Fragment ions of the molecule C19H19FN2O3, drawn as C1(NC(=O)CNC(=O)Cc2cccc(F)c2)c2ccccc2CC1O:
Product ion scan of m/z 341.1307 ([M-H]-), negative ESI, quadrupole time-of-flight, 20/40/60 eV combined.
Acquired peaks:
Strong: 205.098; 187.088 | Medium: 323.120; 341.131; 177.103; 109.046; 203.083; 135.025; 73.040; 231.077; 118.066; 146.061; 192.047 | Weak: 313.137
